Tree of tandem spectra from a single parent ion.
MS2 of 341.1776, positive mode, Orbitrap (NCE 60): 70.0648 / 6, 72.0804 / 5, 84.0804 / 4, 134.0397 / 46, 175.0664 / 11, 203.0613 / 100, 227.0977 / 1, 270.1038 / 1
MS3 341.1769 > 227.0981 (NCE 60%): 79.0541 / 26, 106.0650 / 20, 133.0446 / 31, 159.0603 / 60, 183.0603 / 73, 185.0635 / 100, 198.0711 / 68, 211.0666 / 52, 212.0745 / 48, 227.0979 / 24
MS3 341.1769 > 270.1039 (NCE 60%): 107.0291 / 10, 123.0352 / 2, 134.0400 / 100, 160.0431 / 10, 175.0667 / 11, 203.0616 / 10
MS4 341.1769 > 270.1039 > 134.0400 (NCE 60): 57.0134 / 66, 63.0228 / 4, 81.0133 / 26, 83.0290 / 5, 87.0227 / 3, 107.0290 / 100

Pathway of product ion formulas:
C19H22FN4O+ -(C4H9N)-> C15H13FN3O+
- By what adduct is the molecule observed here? [M+H]+
- Formula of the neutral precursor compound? C19H21FN4O
- Enter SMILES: Cn1nc(-c2ccc(F)cc2)cc1C(=O)NCC#CCN1CCCC1
